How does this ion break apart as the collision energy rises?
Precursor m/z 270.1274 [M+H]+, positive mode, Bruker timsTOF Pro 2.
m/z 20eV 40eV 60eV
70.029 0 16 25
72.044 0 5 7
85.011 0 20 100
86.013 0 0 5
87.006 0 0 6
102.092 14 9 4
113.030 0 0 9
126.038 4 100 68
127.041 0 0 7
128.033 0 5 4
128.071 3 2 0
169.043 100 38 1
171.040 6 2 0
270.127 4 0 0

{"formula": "C12H19N3O2S", "smiles": "Cc1nc(CCNC(=O)N2CCOCC2C)cs1"}
